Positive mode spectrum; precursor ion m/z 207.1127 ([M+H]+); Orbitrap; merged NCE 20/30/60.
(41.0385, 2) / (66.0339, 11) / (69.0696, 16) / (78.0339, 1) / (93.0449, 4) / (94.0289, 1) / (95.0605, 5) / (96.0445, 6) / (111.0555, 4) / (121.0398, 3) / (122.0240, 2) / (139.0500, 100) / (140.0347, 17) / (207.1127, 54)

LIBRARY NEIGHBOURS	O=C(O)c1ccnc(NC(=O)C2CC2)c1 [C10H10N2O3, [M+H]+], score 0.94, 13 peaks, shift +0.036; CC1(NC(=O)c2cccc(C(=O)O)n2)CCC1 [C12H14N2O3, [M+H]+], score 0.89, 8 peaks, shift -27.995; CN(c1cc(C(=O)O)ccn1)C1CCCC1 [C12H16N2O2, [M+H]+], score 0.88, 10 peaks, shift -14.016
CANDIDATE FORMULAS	C11H14N2O2 (-0.5 ppm), C6H15ClN6 (+3.6 ppm)
FORMULA	C11H14N2O2
FRAGMENTS	139.0500 C6H7N2O2+, 111.0555 C5H7N2O+, 96.0445 C5H6NO+, 95.0605 C5H7N2+, 93.0449 C5H5N2+, 69.0696 C5H9+
RDBE	6
SMILES	O=C(O)c1ccnc(NC2CCCC2)c1
NAME	2-(CYCLOPENTYLAMINO)ISONICOTINIC ACID
